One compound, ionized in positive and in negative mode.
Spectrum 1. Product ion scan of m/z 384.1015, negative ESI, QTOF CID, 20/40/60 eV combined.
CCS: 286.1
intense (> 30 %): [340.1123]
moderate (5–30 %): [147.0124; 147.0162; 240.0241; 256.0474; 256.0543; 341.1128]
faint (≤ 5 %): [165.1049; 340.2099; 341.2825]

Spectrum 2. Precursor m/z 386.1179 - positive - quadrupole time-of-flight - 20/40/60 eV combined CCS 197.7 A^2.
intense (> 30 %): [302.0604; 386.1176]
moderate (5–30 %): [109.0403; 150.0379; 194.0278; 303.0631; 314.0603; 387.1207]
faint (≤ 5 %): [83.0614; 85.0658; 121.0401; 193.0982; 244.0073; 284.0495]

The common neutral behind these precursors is 385.1088 from 384.1015 as [M-H]-; 385.1106 from 386.1179 as [M+H]+.
1. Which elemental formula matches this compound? C19H19N3O4S
2. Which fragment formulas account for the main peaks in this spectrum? from the [M+H]+ precursor, 314.0603 C15H12N3O3S+, 302.0604 C14H12N3O3S+, 194.0278 C9H8NO2S+, 150.0379 C8H8NS+, 109.0403 C5H5N2O+
3. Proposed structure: Cc1c(C(=O)Nc2ccc3sc(C(=O)O)cc3c2)cnn1C1CCOCC1
